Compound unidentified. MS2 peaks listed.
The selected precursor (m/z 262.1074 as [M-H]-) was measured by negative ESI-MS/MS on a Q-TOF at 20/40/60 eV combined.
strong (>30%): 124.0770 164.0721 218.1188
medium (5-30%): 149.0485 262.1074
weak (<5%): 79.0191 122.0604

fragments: 218.1188 C13H16NO2-; 164.0721 C9H10NO2-; 149.0485 C8H7NO2-; 124.0770 C7H10NO-; 79.0191 C5H3O-
formula: C14H17NO4
groups: carboxylic acid, amide, furan
smiles: Cc1oc(CN(C)C(=O)C2CC=CC2)cc1C(=O)O
